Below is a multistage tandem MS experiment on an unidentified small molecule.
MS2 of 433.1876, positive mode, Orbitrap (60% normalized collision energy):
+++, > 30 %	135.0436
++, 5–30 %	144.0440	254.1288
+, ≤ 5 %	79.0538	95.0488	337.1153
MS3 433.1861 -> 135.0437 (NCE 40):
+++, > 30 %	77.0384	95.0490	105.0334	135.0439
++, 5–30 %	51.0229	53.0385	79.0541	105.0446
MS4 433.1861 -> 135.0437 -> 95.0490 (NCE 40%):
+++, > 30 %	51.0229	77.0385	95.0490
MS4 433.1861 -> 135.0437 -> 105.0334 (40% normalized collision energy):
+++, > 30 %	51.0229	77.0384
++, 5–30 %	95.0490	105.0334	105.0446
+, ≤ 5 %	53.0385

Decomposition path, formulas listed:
C24H25N4O4+ -(C16H18N4O2)-> C8H7O2+ -(C2O)-> C6H7O+
C24H25N4O4+ -(C16H18N4O2)-> C8H7O2+ -(CH2O)-> C7H5O+
Adduct: [M+H]+
Formula: C24H24N4O4
Smiles: CC(C)Cc1nnc(-c2cc3ccccc3n2CC(=O)NCc2ccc3c(c2)OCO3)o1
